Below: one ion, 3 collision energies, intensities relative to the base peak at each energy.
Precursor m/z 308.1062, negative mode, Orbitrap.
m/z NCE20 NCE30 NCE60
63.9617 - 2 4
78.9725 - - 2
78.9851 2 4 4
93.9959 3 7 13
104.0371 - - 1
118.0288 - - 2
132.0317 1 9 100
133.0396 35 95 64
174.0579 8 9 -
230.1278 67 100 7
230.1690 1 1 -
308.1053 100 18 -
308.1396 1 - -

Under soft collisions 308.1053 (C14H18N3O3S-) leads; under hard collisions 132.0317 (C7H4N2O-) leads.
Ionization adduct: [M-H]-
Peak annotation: 230.1278 C13H16N3O-; 133.0396 C7H5N2O-; 132.0317 C7H4N2O-; 93.9959 CH4NO2S-
MolecularFormula: C14H19N3O3S
SMILES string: CS(=O)(=O)N1CCC(CNc2nc3ccccc3o2)CC1
